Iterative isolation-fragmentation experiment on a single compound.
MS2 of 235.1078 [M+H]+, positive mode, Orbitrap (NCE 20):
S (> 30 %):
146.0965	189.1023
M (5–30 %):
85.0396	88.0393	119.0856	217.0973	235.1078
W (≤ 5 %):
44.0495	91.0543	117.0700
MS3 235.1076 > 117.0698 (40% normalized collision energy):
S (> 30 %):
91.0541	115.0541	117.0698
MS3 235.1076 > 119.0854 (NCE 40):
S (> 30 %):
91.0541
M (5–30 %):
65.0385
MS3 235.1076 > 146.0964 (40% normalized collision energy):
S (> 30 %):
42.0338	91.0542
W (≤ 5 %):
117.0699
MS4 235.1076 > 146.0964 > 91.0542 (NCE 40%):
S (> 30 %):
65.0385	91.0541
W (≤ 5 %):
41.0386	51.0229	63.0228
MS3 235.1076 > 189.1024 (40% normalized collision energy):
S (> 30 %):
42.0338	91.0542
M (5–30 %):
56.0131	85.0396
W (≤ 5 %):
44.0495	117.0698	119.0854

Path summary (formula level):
C12H15N2O3+ -(C3H6N2O3)-> C9H9+
C12H15N2O3+ -(C3H4N2O3)-> C9H11+
C12H15N2O3+ -(C2H3NO3)-> C10H12N+ -(C3H5N)-> C7H7+
C12H15N2O3+ -(CH2O2)-> C11H13N2O+
What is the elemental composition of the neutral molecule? C12H14N2O3. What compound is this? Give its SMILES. O=C(O)CN1CCC(c2ccccc2)NC1=O.
